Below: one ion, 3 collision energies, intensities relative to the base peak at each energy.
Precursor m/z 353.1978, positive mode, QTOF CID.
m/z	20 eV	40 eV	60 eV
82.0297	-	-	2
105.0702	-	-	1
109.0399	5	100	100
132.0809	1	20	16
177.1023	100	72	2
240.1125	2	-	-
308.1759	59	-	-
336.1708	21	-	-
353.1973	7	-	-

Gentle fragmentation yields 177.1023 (C10H13N2O+) as the main ion, while stronger fragmentation makes 109.0399 (C5H5N2O+) the main ion.
So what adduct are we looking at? [M+H]+. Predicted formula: C20H24N4O2. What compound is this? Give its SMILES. Cc1c(C(=O)N2CCc3ccccc3C2C(N)=O)cnn1C1CCCC1.
